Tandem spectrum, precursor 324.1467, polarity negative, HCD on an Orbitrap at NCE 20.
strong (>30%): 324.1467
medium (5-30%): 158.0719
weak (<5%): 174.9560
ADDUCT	[M-H]-
FORMULA	C17H19N5O2
SMILES	CC(C)(C)c1cc(NC(=O)c2ccc3nc(C4CC4)cn3n2)on1
